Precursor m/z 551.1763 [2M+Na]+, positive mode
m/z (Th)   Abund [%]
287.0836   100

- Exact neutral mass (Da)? 264.0932
- Elemental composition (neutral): C13H16N2O2S
- MS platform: Bruker timsTOF Pro 2
- Energy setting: 20/40/60 eV combined
- Collision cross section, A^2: 223.1
